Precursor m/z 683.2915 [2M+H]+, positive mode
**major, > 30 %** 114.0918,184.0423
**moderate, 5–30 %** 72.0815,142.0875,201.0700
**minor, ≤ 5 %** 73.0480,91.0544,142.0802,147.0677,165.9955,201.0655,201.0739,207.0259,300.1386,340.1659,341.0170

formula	C15H23N3O4S
precursor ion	C30H47N6O8S2+
fragments	184.0423 C8H10NO2S+, 142.0875 C7H12NO2+, 114.0918 C6H12NO+, 91.0544 C7H7+, 72.0815 C4H10N+
smiles	CNS(=O)(=O)c1cccc(CNC(=O)C(NC(C)=O)C(C)C)c1
instrument	Bruker timsTOF Pro 2
collision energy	60 eV
ccs	241.3
